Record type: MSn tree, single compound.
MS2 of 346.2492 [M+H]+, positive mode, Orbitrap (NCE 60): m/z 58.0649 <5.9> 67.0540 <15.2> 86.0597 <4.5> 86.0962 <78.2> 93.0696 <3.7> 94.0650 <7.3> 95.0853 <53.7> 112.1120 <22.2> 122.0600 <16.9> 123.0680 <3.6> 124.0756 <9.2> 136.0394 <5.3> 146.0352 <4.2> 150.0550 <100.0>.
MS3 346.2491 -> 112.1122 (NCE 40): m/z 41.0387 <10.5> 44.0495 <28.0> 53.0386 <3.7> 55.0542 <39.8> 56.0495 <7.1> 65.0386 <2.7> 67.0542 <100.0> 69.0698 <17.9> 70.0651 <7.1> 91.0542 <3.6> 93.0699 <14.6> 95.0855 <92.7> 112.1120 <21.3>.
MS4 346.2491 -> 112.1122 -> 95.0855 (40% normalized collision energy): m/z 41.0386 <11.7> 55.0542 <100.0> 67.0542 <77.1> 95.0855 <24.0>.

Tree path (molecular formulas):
C20H32N3O2+ -(C13H18N2O2)-> C7H14N+ -(H3N)-> C7H11+
Formula: C20H31N3O2
Smiles: O=C(Cc1ccc(OC)cn1)NCC1(N2CCCCC2)CCCCC1
